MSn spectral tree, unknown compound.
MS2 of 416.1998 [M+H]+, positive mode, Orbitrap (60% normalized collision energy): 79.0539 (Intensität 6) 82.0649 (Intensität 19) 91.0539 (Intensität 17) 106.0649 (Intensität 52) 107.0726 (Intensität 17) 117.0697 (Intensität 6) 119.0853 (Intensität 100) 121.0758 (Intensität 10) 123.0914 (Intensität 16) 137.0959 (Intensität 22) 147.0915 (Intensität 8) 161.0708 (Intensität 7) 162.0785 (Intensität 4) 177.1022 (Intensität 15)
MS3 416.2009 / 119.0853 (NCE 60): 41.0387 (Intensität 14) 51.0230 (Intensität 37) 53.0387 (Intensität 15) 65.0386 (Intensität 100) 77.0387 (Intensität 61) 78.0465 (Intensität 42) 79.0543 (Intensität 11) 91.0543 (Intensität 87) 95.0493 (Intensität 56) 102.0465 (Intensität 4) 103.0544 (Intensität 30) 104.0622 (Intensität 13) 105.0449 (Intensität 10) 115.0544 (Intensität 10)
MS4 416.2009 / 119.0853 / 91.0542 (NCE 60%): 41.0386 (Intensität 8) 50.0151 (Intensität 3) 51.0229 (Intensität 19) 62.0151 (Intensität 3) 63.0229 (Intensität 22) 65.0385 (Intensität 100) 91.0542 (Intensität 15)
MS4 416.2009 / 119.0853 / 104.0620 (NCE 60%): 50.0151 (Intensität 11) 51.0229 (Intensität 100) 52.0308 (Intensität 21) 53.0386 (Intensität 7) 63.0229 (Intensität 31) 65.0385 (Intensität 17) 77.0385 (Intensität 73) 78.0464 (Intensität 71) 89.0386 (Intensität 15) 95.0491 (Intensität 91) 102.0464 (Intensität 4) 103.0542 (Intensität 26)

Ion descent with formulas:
C22H30N3O3S+, minus C13H19N3O3S gives C9H11+, minus C2H4 gives C7H7+
C22H30N3O3S+, minus C13H19N3O3S gives C9H11+, minus CH3 gives C8H8+
Question: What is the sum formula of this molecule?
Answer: C22H29N3O3S
Question: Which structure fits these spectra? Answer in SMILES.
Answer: Cc1cc(C)c(S(=O)(=O)N2CCC(C(=O)NCc3ccc(C)nc3)CC2)c(C)c1
